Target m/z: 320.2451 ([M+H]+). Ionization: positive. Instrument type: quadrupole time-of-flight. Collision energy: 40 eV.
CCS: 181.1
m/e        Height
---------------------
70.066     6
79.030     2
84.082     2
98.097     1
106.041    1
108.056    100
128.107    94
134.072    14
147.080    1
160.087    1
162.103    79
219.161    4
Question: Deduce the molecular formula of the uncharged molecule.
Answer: C17H29N5O
Question: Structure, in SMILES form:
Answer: CC1COCCN1CCN(C)C1CCN(c2cnccn2)CC1
